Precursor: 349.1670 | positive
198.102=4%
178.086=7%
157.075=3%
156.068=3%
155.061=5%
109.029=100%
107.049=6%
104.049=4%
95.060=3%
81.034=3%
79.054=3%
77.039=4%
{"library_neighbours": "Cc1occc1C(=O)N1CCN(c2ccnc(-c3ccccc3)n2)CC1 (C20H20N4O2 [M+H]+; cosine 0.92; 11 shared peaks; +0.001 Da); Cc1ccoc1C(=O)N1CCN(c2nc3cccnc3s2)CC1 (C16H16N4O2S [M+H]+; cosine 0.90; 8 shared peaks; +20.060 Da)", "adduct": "[M+H]+", "neutral_mass": "348.1586", "formula": "C20H20N4O2", "precursor_ion": "C20H21N4O2+", "fragments": "178.086 C10H12NO2+, 155.061 C10H7N2+, 109.029 C6H5O2+, 104.049 C7H6N+, 77.039 C6H5+", "rdbe": "13", "smiles": "Cc1ccoc1C(=O)N1CCN(c2ccnc(-c3ccccc3)n2)CC1", "instrument": "Bruker timsTOF Pro 2", "collision_energy": "60 eV", "ccs": "189.2"}
